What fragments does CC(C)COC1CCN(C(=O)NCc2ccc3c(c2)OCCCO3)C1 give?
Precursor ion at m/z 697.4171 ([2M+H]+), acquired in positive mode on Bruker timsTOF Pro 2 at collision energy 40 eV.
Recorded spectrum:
144.139:15[C8H18NO+] 163.076:35[C10H11O2+] 170.118:25[C9H16NO2+] 199.145:22[C10H19N2O2+] 349.213:100[C19H29N2O4+]
Ion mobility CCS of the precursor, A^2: 268.0
